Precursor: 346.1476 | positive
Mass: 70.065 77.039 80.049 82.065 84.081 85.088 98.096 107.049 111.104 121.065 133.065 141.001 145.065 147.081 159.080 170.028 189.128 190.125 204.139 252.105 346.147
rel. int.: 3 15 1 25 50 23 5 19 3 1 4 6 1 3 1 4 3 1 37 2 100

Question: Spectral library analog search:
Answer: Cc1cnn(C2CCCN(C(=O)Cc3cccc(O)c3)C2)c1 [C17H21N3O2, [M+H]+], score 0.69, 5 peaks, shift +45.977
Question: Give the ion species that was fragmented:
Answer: [M+H]+
Question: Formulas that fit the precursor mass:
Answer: C19H23NO3S (+1.3 ppm), C16H22ClF2N3O (-4.7 ppm), C15H23NO8 (-5.9 ppm), C11H28ClN5OS2 (-6.0 ppm), C14H21F2N5OS (-9.2 ppm); 59 CHNOPSFCl formulas within 10 ppm
Question: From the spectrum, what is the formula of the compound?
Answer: C19H23NO3S
Question: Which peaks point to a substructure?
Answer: 107.049 = hydroxybenzyl, 84.081 = tetrahydropyridinium (piperidine type), 77.039 = phenyl
Question: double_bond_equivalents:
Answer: 9
Question: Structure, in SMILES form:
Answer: O=S(=O)(c1ccccc1)N1CCC(CCc2ccc(O)cc2)CC1
Question: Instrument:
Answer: Bruker timsTOF Pro 2
Question: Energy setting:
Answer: 20/40/60 eV combined
Question: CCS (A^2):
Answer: 184.4
